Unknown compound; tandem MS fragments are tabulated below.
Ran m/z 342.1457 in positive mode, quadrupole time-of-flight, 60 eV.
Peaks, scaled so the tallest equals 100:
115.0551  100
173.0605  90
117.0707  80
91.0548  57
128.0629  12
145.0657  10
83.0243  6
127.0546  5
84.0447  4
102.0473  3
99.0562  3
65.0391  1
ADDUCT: [M+H]+
PRECURSOR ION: C18H20N3O4+
FRAGMENTS: 173.0605 C11H9O2+, 117.0707 C9H9+, 115.0551 C9H7+
FORMULA: C18H19N3O4
GROUPS: amide; benzene ring; morpholine; furan
SMILES: Cc1nnc(C2CN(C(=O)c3oc4c(C)cccc4c3C)CCO2)o1
